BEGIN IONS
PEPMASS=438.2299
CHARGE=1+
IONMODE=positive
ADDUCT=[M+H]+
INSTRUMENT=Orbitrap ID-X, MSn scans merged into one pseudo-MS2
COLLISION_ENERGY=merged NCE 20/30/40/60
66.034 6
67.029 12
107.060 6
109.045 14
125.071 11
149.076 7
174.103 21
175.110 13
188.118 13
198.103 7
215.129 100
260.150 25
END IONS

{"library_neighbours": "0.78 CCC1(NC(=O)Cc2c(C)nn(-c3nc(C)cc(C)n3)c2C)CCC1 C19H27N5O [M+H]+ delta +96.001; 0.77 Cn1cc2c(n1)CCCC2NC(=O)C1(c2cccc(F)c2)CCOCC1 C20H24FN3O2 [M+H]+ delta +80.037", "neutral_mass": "437.2227", "candidate_formulas": "C24H28FN5O2 (-0.2 ppm), C17H33F5N3O2P (-1.0 ppm), C14H35ClF2N7O2P (-4.6 ppm); 49 CHNOPSFCl formulas within 5 ppm", "formula": "C24H28FN5O2", "fragments": "260.150 C13H18N5O+, 215.129 C12H15N4+, 198.103 C12H12N3+, 188.118 C11H14N3+, 109.045 C7H6F+", "diagnostic_ions": "109.045 = fluorobenzyl", "rdbe": "13", "smiles": "Cc1cc(C)nc(-n2nc(C)c(CC(=O)NC3(c4ccc(F)cc4)CCOCC3)c2C)n1"}
